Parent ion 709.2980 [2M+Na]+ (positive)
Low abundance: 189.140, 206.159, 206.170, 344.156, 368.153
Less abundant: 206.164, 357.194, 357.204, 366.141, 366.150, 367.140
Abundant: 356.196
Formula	C18H21N3O4
Smiles	O=C(Cn1ccc(=O)[nH]c1=O)N1CCCC1c1ccc(OCC)cc1
Instrument	Bruker timsTOF Pro 2
Collision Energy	20/40/60 eV combined
Ccs	257.9
